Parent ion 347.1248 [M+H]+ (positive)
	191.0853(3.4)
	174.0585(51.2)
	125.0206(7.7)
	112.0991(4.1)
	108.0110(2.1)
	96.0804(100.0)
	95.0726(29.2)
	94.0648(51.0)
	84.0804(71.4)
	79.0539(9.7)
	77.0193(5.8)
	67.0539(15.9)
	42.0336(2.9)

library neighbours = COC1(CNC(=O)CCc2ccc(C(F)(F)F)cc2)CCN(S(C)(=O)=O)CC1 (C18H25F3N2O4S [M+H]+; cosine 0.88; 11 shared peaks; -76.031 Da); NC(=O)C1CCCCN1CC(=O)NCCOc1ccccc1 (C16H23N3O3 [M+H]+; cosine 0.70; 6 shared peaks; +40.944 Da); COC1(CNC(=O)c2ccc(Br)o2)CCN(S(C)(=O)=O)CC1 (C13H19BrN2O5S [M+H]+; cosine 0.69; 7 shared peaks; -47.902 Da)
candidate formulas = C12H21F3N2O4S (+0.3 ppm), C14H25ClF2O3S (-1.7 ppm), C15H23O7P (-1.8 ppm), C9H20ClFN6O5 (+2.2 ppm), C12H25Cl2FN4S (+4.1 ppm); 44 CHNOPSFCl formulas within 5 ppm
formula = C12H21F3N2O4S
fragments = 174.0585 C7H12NO2S+, 96.0804 C6H10N+, 95.0726 C6H9N+, 94.0648 C6H8N+, 84.0804 C5H10N+
diagnostic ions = 84.0804 = tetrahydropyridinium (piperidine type)
groups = amide; methoxy; sulfonamide; piperidine; trifluoromethyl
smiles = C(CC(F)(F)F)C(=O)NCC1(OC)CCN(S(C)(=O)=O)CC1
instrument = Orbitrap ID-X
collision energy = 60% (normalized)
